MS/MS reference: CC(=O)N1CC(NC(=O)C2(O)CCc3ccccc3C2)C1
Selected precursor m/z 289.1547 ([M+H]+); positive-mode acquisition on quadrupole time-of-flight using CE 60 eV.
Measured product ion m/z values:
+++ >30%: 128.0632 [C10H8+],129.0706 [C10H9+],127.0551 [C10H7+]
++ 5-30%: 91.0550 [C7H7+],117.0706 [C9H9+],115.0548 [C9H7+]
+ <5%: 156.0816 [C11H10N+],131.0859 [C10H11+],101.0719 [C4H9N2O+],157.0651 [C11H9O+],119.0860 [C9H11+]
Ion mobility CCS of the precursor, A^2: 167.6
